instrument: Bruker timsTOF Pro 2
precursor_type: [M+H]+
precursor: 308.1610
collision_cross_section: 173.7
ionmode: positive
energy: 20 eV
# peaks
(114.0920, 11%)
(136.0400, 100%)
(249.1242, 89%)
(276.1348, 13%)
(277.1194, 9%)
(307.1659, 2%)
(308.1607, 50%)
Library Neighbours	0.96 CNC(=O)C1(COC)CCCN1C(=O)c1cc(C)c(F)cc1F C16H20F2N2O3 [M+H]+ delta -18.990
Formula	C15H21N3O4
Fragments	276.1348 C14H18N3O3+; 249.1242 C13H17N2O3+; 136.0400 C7H6NO2+
Smiles	CNC(=O)C1(COC)CCCN1C(=O)c1ccc(OC)nc1
